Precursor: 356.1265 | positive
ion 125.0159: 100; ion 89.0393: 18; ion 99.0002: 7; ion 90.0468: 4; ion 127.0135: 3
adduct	[M+H]+
neutral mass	355.1187
formula	C17H22ClNO5
fragments	125.0159 C7H6Cl+; 90.0468 C7H6+; 89.0393 C7H5+
groups	carboxylic acid, amide, benzene ring, aryl chloride
smiles	O=C(O)CCN(C(=O)COCc1ccccc1Cl)C1CCOCC1
name	3-{2-[(2-chlorophenyl)methoxy]-N-(oxan-4-yl)acetamido}propanoic acid
instrument	Bruker timsTOF Pro 2
collision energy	60 eV
ccs	180.1
